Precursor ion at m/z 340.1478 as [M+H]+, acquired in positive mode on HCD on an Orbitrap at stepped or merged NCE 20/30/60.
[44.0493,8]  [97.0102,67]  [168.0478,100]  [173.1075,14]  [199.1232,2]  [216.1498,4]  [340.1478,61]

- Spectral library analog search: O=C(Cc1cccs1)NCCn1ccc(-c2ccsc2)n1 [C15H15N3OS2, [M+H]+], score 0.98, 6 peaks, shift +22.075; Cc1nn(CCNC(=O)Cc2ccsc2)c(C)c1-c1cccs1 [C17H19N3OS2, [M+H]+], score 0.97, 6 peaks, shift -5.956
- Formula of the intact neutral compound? C19H21N3OS
- Ion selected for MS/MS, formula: C19H22N3OS+
- Which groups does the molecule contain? amide; benzene ring; thiophene; pyrazole
- Which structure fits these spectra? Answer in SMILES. c1cccc(-c2c(C)nn(CCNC(=O)Cc3cccs3)c2C)c1
